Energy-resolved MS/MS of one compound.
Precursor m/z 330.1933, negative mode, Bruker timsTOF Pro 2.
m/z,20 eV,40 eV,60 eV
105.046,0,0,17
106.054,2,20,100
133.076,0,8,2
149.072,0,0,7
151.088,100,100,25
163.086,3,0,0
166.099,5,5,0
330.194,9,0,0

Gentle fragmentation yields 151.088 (C8H11N2O-) as the main ion, while stronger fragmentation makes 106.054 (C6H6N2-) the main ion.
- Ionized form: [M-H]-
- Formula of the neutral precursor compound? C17H25N5O2
- Write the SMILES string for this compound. CCn1nc(C)c(C(=O)NCC2CCCOC2c2cn[nH]c2)c1C
